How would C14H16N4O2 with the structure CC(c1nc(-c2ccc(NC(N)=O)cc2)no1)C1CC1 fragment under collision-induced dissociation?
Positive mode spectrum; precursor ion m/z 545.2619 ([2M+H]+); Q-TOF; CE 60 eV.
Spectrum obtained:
69.0710 <19>
132.0543 <12>
134.0727 <21>
160.0505 <29>
177.0780 <100>
228.1116 <15>
230.1299 <42>
256.1087 <56>
Collision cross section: 237.2
